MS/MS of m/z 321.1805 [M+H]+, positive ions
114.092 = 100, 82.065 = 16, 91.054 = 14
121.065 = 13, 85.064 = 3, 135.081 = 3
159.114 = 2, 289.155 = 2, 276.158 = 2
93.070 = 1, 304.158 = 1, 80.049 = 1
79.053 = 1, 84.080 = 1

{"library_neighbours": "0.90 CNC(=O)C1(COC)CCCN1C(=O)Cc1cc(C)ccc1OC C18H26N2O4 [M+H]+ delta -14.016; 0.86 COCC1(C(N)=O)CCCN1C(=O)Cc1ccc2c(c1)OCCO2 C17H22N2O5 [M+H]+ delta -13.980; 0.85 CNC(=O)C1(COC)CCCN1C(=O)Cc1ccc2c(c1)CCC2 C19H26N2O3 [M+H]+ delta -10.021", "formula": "C17H24N2O4", "smiles": "C1CCN(C(=O)CCc2ccccc2OC)C1(COC)C(N)=O", "instrument": "Bruker timsTOF Pro 2", "collision_energy": "20/40/60 eV combined", "ccs": "170.0"}
